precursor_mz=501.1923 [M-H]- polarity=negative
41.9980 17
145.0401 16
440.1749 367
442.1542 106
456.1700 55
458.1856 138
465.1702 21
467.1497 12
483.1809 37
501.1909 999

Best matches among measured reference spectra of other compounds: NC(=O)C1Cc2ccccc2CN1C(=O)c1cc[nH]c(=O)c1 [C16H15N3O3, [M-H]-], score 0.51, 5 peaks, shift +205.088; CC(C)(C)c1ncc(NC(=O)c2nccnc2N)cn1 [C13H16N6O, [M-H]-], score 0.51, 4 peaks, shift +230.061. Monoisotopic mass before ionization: 502.2005. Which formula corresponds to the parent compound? C31H26N4O3. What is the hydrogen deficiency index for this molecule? 21. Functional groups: amide; alcohol; benzene ring; indole; pyrimidine. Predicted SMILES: Cc1c(-c2ccc(C(N)=O)c3[nH]c4cc(C(C)(C)O)ccc4c23)cccc1-n1cnc2ccccc2c1=O. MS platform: Orbitrap ID-X. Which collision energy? NCE 20/60 merged.
